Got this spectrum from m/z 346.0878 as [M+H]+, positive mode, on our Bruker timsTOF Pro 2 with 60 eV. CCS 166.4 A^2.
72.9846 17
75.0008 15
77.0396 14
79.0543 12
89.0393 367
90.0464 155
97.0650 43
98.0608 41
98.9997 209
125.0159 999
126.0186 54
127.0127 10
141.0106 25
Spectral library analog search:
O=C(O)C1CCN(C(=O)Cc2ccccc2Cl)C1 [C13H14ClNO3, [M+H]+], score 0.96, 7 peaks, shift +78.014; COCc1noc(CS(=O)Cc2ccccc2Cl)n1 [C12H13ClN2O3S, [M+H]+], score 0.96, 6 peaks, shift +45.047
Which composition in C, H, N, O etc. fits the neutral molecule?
C15H20ClNO4S
Which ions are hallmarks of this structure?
125.0159 = chlorobenzyl
Annotated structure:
Cc1cccc(Cl)c1S(=O)(=O)N1CCOC2(CCCOC2)C1
